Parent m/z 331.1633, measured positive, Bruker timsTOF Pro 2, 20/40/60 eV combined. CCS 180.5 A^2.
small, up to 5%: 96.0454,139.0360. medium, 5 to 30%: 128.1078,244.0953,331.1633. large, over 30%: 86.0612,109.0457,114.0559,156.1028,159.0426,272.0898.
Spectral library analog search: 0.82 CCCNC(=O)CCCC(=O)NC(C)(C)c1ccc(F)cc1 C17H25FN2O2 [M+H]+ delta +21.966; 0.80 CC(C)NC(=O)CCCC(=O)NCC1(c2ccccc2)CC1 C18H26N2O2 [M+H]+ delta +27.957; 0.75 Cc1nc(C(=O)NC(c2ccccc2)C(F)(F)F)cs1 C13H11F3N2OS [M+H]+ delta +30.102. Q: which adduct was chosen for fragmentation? [M+H]+. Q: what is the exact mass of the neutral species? 330.1555. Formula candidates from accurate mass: C16H21F3N2O2 (+1.5 ppm), C13H28ClFN2O2S (+4.9 ppm), C14H20F6N2 (+9.0 ppm); 45 CHNOPSFCl formulas within 10 ppm. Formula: C16H21F3N2O2. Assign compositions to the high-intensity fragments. 272.0898 C13H13F3NO2+; 244.0953 C12H13F3NO+; 159.0426 C8H6F3+; 156.1028 C8H14NO2+; 128.1078 C7H14NO+; 114.0559 C5H8NO2+; 86.0612 C4H8NO+. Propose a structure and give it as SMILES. FC(F)(F)C(NC(=O)CCCC(=O)NC(C)C)c1ccccc1.
